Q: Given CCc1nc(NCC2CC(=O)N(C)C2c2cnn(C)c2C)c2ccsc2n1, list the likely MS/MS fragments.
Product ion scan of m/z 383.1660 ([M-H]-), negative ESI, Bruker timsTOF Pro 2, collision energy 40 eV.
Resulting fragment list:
# mz  height  assignment
135.0929  0.05  C8H11N2-
163.0322  0.02  C8H7N2S-
178.0443  1.00  C8H8N3S-
192.0598  0.09  C9H10N3S-
383.1677  0.25  C19H23N6OS-
CCS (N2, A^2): 193.0
